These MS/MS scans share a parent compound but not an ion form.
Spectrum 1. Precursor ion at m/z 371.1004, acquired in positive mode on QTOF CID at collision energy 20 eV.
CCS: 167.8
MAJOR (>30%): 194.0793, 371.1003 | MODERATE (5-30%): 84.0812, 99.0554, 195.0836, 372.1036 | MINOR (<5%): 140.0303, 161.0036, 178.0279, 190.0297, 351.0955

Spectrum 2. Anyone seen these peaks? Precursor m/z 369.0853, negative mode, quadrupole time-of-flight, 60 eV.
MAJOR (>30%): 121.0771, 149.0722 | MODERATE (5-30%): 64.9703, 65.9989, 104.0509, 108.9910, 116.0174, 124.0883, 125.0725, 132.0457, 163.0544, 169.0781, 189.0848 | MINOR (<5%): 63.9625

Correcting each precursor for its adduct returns 370.0931 from 371.1004 as [M+H]+, 370.0926 from 369.0853 as [M-H]-.
{"formula": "C12H17F3N4O4S", "fragments": "from the [M-H]- precursor, 189.0848 C8H11F2N2O-, 169.0781 C8H10FN2O-, 121.0771 C7H9N2-, 104.0509 C7H6N-, 64.9703 HO2S-", "smiles": "Cc1onc(N)c1S(=O)(=O)NC1CCN(C(=O)CC(F)(F)F)CC1"}
